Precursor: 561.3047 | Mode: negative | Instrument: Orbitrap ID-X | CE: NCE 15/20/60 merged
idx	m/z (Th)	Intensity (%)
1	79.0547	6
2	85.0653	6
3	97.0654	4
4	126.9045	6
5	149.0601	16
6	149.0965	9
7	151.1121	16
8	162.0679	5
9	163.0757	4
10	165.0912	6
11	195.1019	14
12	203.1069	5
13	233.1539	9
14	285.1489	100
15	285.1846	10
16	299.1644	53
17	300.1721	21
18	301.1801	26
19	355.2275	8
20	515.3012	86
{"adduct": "[M+HCOO]-", "neutral_mass": "516.3087", "candidate_formulas": "C23H49O10P (+0.3 ppm), C16H38F6N10O2 (-3.6 ppm), C30H44O7 (-4.3 ppm); 78 CHNOPSFCl formulas within 5 ppm", "formula": "C30H44O7", "precursor_ion": "C31H45O9-", "neutral_losses": "CH2O2 (formic acid from the adduct) to 515.3012", "rdbe": "9", "smiles": "CC(CC(=O)CC(C)C1CC(O)C2(C)C3=C(C(=O)CC12C)C1(C)CCC(=O)C(C)(C)C1CC3O)C(=O)O", "name": "Ganoderic acid A", "main_genus": "Ganoderma"}
